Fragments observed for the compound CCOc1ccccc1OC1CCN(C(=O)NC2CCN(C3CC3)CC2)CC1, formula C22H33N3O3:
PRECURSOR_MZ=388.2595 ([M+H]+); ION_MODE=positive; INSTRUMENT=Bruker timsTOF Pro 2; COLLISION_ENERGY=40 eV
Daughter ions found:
m/z | Intensität % | Zuordnung
84.0810 | 9 | C5H10N+
110.0605 | 4 | C6H8NO+
112.0759 | 3 | C6H10NO+
122.0969 | 4 | C8H12N+
124.1125 | 33 | C8H14N+
137.0239 | 8 | 
167.1187 | 100 | C9H15N2O+
222.1493 | 4 | C13H20NO2+
Ion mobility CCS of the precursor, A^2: 199.3
